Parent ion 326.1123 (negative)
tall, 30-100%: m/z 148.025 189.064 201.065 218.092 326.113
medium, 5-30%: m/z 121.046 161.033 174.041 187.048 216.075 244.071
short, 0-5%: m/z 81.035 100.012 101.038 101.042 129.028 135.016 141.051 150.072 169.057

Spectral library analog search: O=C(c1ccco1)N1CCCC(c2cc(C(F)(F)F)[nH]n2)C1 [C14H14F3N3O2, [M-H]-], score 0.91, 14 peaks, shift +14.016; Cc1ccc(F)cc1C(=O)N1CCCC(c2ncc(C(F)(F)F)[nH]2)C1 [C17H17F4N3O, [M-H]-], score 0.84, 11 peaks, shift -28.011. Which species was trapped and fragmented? [M-H]-. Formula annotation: C15H16F3N3O2. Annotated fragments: 218.092 C9H11F3N3-, 189.064 C8H8F3N2-, 148.025 C5H3F3N2-. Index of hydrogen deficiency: 8. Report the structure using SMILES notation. Cc1ccoc1C(=O)N1CCCC(c2cc(C(F)(F)F)[nH]n2)C1. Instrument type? Bruker timsTOF Pro 2. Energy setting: 40 eV. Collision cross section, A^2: 175.0.
